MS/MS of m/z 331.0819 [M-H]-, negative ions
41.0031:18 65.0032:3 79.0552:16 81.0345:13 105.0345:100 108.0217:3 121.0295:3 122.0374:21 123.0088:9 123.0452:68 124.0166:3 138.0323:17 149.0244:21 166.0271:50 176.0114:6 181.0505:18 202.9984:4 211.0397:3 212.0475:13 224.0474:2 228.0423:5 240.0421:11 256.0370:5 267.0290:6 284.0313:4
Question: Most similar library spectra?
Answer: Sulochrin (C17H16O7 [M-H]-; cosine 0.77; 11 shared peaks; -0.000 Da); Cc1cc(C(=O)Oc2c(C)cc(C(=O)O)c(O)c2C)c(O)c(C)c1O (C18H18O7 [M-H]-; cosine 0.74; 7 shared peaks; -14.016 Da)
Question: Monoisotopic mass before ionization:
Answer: 332.0896
Question: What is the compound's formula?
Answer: C17H16O7
Question: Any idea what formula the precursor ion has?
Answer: C17H15O7-
Question: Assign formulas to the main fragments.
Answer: 166.0271 C8H6O4-; 123.0452 C7H7O2-; 105.0345 C7H5O-
Question: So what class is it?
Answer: Benzenoids > Benzene and substituted derivatives > Benzophenones
Question: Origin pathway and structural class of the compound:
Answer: Polyketides; Aromatic polyketides; Benzophenones
Question: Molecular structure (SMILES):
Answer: COC(=O)c1cc(OC)cc(O)c1C(=O)c1c(O)cc(C)cc1O
Question: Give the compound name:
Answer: Isosulochrin
Question: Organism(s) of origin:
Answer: Pestalotiopsis fici, Pestalotiopsis theae, Pestalotiopsis guepinii
Question: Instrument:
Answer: Orbitrap ID-X
Question: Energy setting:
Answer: NCE 60
